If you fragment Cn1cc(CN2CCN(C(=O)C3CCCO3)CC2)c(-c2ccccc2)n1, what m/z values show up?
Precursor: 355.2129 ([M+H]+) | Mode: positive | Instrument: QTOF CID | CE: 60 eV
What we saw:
strong (>30%): 103.055 115.054 127.055 130.065 144.081 171.092
medium (5-30%): 77.039 116.050 117.070 140.050 143.073 154.065 155.063 156.068
Collision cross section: 186.8
